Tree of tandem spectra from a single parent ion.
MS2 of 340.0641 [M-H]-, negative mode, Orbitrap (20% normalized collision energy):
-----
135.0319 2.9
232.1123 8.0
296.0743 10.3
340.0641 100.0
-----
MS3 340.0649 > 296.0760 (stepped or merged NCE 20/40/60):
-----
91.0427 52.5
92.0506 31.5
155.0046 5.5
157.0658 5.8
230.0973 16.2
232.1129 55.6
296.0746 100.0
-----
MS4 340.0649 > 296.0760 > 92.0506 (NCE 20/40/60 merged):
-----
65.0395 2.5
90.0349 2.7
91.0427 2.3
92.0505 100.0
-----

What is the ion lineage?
C18H14NO4S- -(CO2)-> C17H14NO2S- -(C11H8O2S)-> C6H6N-
1. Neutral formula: C18H15NO4S
2. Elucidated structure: c1cc(S(=O)(=O)Nc2ccccc2C(=O)O)c2ccccc2c1C
